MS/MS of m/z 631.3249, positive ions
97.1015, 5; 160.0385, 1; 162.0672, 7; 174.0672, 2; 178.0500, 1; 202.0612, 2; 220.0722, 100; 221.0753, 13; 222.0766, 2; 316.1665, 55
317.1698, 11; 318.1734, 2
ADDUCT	[2M+H]+
FORMULA	C17H21N3O3
FRAGMENTS	316.1665 C17H22N3O3+, 220.0722 C10H10N3O3+, 162.0672 C8H8N3O+, 97.1015 C7H13+
SMILES	n1coc(-c2cccc(NC(=O)COC3CCCC(C)C3)c2)n1
INSTRUMENT	Bruker timsTOF Pro 2
COLLISION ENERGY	20/40/60 eV combined
CCS	259.4
